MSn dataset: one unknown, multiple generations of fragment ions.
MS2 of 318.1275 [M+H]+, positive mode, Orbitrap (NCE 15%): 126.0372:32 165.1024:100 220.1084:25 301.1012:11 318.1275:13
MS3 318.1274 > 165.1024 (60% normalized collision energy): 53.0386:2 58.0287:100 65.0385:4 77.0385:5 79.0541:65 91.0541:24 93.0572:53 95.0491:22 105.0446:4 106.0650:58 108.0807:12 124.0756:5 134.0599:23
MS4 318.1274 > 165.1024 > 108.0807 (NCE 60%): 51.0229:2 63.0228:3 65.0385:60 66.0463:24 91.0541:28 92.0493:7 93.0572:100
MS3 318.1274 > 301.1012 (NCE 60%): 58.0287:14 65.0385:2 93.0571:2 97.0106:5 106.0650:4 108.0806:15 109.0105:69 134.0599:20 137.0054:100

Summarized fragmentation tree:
C16H20N3O2S+ -(C7H7NOS)-> C9H13N2O+ -(C2H3NO)-> C7H10N+
C16H20N3O2S+ -(H3N)-> C16H17N2O2S+
Which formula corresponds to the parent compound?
C16H19N3O2S
Suggested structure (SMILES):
CNC(=O)c1ccc(NC(=O)C(N)Cc2cccs2)c(C)c1
What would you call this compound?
4-[2-amino-3-(thiophen-2-yl)propanamido]-N,3-dimethylbenzamide
